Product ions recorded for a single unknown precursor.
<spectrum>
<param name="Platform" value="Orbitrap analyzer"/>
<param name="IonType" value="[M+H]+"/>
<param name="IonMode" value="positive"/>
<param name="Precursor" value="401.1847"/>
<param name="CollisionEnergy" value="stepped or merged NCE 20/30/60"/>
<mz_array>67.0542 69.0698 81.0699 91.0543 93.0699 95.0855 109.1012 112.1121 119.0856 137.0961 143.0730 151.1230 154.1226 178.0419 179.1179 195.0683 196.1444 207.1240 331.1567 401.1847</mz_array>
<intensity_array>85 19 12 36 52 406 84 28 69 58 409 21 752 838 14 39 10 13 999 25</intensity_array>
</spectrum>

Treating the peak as [M+H]+ leaves a neutral of 401.1847 - 1.0073 = 400.1774 Da.
How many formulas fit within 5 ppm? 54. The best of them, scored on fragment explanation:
C19H25N6O2P -0.6 ppm, 100%
C20H25ClN6O -1.0 ppm, 100%
C16H26FN6O3P -3.4 ppm, 100%
Peak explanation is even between C20H25ClN6O and C19H25N6O2P. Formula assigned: C20H25ClN6O (-1.0 ppm, RDBE 11).
So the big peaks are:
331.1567 C19H24ClN2O+, loss of CH2N4
178.0419 C10H9ClN+, loss of C10H17N5O
154.1226 C9H16NO+, loss of C11H10ClN5
143.0730 C10H9N+, loss of C10H17ClN5O
109.1012 C8H13+, loss of C12H13ClN6O
95.0855 C7H11+, loss of C13H15ClN6O
67.0542 C5H7+, loss of C15H19ClN6O
Cleavage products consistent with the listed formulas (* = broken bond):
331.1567 *CC1(CC(=O)NCCc2c[nH]c3ccc(Cl)cc23)CCCCC1
178.0419 *CCc1c[nH]c2ccc(Cl)cc12
143.0730 *CCc1c[nH]c2ccc(*)cc12
109.1012 *CC1(C*)CCCCC1
The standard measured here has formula C20H25ClN6O and structure O=C(CC1(Cn2cnnn2)CCCCC1)NCCc1c[nH]c2ccc(Cl)cc12.
